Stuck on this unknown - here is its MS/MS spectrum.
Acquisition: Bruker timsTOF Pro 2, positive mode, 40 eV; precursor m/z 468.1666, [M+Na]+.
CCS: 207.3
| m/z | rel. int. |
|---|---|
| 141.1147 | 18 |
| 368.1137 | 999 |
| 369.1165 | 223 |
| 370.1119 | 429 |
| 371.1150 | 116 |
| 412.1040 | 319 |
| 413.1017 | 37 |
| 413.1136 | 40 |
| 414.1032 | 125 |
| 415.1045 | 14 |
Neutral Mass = 445.1768
Precursor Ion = C23H28ClN3NaO4+
Fragments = 412.1040 C19H20ClN3NaO4+; 368.1137 C18H20ClN3NaO2+
Neutral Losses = C4H8 (butene) to 412.1040, C5H8O2 (a Boc group, as isobutene + CO2) to 368.1137
Formula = C23H28ClN3O4
Rdbe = 11
Groups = amide; carbamate; benzene ring; pyrrolidine; aryl chloride
Smiles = CC(C)(C)OC(=O)NC1CCCC2CN(C(=O)c3ncoc3-c3ccccc3Cl)CC21
Name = tert-butyl N-{2-[5-(2-chlorophenyl)-1,3-oxazole-4-carbonyl]-octahydro-1H-isoindol-4-yl}carbamate
